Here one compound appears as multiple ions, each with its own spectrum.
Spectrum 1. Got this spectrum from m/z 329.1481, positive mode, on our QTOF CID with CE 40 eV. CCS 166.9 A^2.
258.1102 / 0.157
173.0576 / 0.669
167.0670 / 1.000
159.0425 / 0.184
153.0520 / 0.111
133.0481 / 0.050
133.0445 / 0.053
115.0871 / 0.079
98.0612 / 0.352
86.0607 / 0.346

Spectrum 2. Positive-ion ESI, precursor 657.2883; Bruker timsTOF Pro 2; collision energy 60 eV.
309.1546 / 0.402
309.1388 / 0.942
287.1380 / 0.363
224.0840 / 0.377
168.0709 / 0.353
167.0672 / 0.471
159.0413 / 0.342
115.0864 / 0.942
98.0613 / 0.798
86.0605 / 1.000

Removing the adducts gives 328.1408 from 329.1481 as [M+H]+, 328.1405 from 657.2883 as [2M+H]+.
Which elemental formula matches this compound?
C16H19F3N2O2
Propose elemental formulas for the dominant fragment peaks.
from the [M+H]+ precursor, 159.0425 C8H6F3+; 115.0871 C5H11N2O+; 98.0612 C5H8NO+; 86.0607 C4H8NO+
Elucidated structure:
CC(CC(=O)N1CCNC(=O)CC1)c1ccc(C(F)(F)F)cc1
What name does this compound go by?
1-{3-[4-(trifluoromethyl)phenyl]butanoyl}-1,4-diazepan-5-one
